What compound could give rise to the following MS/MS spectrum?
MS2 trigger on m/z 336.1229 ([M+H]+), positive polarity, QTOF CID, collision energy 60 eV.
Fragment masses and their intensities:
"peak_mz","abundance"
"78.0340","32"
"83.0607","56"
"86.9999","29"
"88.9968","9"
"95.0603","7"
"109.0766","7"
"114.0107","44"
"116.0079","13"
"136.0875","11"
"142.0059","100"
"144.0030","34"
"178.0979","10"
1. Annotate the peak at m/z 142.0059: C6H5ClNO+
2. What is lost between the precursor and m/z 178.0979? C6H7ClN2O
3. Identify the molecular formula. C15H18ClN5O2
4. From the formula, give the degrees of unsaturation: 9
5. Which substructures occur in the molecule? amide, lactam, imidazole, aryl chloride
6. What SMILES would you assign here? Cn1cc(Cl)cc1C(=O)NC1CCC(=O)NC1c1cncn1C
